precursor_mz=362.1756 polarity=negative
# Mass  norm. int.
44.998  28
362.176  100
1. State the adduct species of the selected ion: [M+Cl]-
2. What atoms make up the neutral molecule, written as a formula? C18H25N5O
3. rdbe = 9
4. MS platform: Orbitrap ID-X
5. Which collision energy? 15% (normalized)
